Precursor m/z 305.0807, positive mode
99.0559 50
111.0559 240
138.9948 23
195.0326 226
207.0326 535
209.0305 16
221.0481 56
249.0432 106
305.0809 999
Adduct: [M+H]+
Candidate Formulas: C14H13ClN4O2 (+2.4 ppm), C10H6F2N10 (-3.5 ppm), C10H11F3N6S (+5.3 ppm); 70 CHNOPSFCl formulas within 10 ppm
Formula: C14H13ClN4O2
Fragments: 221.0481 C11H10ClN2O+, 207.0326 C10H8ClN2O+, 195.0326 C9H8ClN2O+, 111.0559 C5H7N2O+, 99.0559 C4H7N2O+
Smiles: Cc1noc(CCCc2nnc(-c3cccc(Cl)c3)o2)n1
Instrument: Bruker timsTOF Pro 2
Collision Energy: 20 eV
Ccs: 172.3
